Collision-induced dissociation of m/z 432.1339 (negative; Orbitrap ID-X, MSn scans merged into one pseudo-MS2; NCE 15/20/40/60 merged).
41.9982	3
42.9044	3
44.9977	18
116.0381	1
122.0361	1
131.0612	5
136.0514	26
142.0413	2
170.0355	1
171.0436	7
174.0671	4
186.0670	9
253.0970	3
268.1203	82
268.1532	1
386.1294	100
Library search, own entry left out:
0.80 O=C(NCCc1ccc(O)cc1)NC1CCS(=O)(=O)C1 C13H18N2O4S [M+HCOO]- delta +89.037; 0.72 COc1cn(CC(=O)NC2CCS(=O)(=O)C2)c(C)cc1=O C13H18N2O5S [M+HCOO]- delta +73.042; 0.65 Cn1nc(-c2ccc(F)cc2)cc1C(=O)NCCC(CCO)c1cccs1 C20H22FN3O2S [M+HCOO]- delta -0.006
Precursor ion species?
[M+HCOO]-
What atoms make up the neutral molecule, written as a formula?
C18H21N5O3S
Precursor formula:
C19H22N5O5S-
From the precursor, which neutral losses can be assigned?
CH2O2 (formic acid from the adduct) to 386.1294
SMILES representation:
Cc1nn(C2CCS(=O)(=O)C2)c(C)c1NC(=O)c1ccc2c(c1)ncn2C
